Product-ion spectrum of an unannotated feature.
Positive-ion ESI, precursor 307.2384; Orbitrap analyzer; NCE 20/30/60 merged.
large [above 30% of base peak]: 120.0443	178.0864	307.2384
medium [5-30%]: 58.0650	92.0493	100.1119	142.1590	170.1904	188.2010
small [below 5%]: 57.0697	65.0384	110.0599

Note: [M+H]+ assumed; M = 307.2384 - 1.0073 = 306.2311 Da.
Within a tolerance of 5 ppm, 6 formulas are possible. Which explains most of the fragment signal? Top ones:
C11H30N8S -0.9 ppm, 32%
C18H30N2O2 +1.3 ppm, 100%
C15H31FN2O3 -2.4 ppm, 35%
C13H31ClN6 +4.1 ppm, 32%
C18H30N2O2 was retained as the molecular formula: +1.3 ppm, RDBE 5, best fragment agreement.
Fragments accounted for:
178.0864 C10H12NO2+, loss of C8H19N
170.1904 C11H24N+, loss of C7H7NO2
142.1590 C9H20N+, loss of C9H11NO2
120.0443 C7H6NO+, loss of C11H25NO
100.1119 C6H14N+, loss of C12H17NO2
Observed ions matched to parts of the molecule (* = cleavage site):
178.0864 *CCCOC(=O)c1ccc(N)cc1
170.1904 *CCCN(CCCC)CCCC
142.1590 *CN(CCCC)CCCC
120.0443 *C(=O)c1ccc(N)cc1
The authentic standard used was butacaine, C18H30N2O2, SMILES C(CCOC(=O)c1ccc(N)cc1)N(CCCC)CCCC.
